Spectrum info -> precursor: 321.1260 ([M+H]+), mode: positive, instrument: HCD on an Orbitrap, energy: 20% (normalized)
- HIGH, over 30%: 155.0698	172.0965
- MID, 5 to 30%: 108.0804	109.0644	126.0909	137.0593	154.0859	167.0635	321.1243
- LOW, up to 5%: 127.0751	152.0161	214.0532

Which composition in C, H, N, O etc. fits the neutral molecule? C16H20N2O3S. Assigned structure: Cc1cccc(NC(=S)NC(=O)CC2CC(C)(C)OC2=O)c1. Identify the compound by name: N-[(5,5-dimethyl-2-oxotetrahydrofuran-3-yl)acetyl]-N'-(3-methylphenyl)thiourea.
